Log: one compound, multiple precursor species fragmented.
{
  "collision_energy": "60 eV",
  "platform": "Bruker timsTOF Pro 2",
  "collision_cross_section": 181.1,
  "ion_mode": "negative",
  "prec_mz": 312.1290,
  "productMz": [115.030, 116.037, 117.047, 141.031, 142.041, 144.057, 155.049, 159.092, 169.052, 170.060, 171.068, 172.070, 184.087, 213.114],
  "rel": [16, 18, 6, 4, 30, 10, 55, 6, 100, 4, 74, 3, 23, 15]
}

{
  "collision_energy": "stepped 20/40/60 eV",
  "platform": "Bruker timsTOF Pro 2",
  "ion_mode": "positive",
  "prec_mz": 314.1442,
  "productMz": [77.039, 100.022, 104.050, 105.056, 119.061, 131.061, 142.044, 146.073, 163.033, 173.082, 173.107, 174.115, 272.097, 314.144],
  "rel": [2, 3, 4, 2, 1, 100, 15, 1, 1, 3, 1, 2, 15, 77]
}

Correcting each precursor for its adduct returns 313.1363 from 312.1290 as [M-H]-, 313.1369 from 314.1442 as [M+H]+.
1. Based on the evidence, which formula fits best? C16H19N5S
2. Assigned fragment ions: from the [M-H]- precursor, 144.057 C8H6N3-, 142.041 C8H4N3-, 117.047 C7H5N2-, 116.037 C7H4N2-, 115.030 C7H3N2-
3. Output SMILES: c1(C2CC2)nsc(NCc2ccc3ncn(C(C)C)c3c2)n1
